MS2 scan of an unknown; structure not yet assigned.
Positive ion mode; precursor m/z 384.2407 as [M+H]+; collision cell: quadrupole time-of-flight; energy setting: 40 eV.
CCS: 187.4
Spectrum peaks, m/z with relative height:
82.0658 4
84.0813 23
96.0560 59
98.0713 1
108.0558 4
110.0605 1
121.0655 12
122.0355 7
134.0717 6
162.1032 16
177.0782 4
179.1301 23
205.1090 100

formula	C21H29N5O2
rdbe	10
groups	methoxy; aniline nitrogen; urea; benzene ring; piperidine
name	N-[4-(4-methoxyphenyl)butan-2-yl]-4-[(pyridazin-3-yl)amino]piperidine-1-carboxamide
smiles	COc1ccc(CCC(C)NC(=O)N2CCC(Nc3cccnn3)CC2)cc1
